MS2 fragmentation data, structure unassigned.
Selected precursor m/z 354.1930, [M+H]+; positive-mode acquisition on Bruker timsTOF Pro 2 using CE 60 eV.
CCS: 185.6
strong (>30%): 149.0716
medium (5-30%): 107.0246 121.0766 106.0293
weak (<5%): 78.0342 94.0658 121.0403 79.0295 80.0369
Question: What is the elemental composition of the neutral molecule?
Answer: C19H23N5O2
Question: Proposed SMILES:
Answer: N(C(=O)c1cn2c(n1)CCCC2)C1CCN(C(=O)c2ccncc2)CC1
